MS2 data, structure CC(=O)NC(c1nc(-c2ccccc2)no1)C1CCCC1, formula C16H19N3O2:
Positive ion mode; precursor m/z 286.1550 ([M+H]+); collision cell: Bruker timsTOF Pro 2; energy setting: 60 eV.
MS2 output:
Big peaks, 30-100%: 79.055 [C6H7+], 81.071 [C6H9+], 98.097 [C6H12N+]
Mid-size peaks, 5-30%: 77.040 [C6H5+]
Small peaks, 0-5%: 119.061 [C7H7N2+]
Collision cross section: 167.6
